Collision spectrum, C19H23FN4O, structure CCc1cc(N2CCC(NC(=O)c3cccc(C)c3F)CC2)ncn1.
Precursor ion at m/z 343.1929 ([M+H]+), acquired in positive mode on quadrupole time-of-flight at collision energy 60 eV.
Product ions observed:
80.050 (4), 82.065 (2), 83.030 (5), 94.053 (6), 107.061 (6), 108.067 (3), 109.046 (28), 109.077 (4), 121.065 (10), 122.072 (3), 123.080 (4), 124.087 (6), 136.088 (100), 137.041 (89), 148.088 (2), 150.104 (3), 162.103 (6), 190.135 (6)
